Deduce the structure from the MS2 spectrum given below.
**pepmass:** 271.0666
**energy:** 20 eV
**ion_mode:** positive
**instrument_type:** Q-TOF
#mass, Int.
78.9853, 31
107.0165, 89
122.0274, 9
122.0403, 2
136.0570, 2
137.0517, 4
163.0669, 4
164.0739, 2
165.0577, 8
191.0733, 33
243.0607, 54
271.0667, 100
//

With [M+H]+ as the ion type, we get M = 271.0666 - 1.0073 = 270.0593.
formula_candidates=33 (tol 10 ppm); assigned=C10H11FN4O2S; error=+2.4 ppm; rdbe=7
Major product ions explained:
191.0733 C9H8FN4+, loss of CH4O2S
165.0577 C7H6FN4+, loss of C3H6O2S
107.0165 C3H7O2S+, loss of C7H5FN4
78.9853 CH3O2S+, loss of C9H9FN4
Structural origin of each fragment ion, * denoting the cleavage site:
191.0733 *CCn1nnc(-c2cccc(F)c2)n1
165.0577 *n1nnc(-c2cccc(F)c2)n1
107.0165 *CCS(C)(=O)=O
78.9853 *S(C)(=O)=O
The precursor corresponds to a C10H11FN4O2S species with structure CS(=O)(=O)CCn1nnc(-c2cccc(F)c2)n1.
